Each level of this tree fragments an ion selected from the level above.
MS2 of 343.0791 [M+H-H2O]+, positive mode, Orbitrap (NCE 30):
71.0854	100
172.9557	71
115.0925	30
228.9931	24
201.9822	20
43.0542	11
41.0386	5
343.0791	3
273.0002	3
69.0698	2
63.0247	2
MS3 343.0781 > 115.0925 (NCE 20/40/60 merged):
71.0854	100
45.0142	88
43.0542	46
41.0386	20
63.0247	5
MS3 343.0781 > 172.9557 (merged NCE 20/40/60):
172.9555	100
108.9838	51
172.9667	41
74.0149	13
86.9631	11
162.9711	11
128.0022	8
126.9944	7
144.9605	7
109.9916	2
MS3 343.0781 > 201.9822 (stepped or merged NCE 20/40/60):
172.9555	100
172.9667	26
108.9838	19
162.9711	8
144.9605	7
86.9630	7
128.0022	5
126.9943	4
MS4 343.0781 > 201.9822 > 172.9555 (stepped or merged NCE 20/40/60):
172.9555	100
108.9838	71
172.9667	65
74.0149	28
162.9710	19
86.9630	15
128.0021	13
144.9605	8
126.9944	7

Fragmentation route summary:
C14H18BCl2N2O3+ -(C9H6Cl2N2O)-> C5H12BO2+
C14H18BCl2N2O3+ -(C7H15BN2O2)-> C7H3Cl2O+
C14H18BCl2N2O3+ -(C6H12BNO2)-> C8H6Cl2NO+ -(CH3N)-> C7H3Cl2O+
Formula	C14H19BCl2N2O4
Smiles	CC(C)CC(NC(=O)CNC(=O)c1cc(Cl)ccc1Cl)B(O)O
Name	Ixazomib
